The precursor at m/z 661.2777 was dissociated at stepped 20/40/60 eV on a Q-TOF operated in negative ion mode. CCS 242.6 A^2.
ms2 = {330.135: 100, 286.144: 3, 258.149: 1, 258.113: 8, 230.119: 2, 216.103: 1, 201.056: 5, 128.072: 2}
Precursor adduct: [2M-H]-. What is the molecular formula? C18H21NO5. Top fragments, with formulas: 330.135 C18H20NO5-; 286.144 C17H20NO3-; 258.113 C15H16NO3-; 201.056 C12H9O3-. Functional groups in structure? carboxylic acid; amide; benzene ring; piperidine. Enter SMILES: O=C(O)C1CCCCN1C(=O)C1CC1c1ccc2c(c1)OCCO2. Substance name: 1-[2-(2,3-dihydro-1,4-benzodioxin-6-yl)cyclopropanecarbonyl]piperidine-2-carboxylic acid.
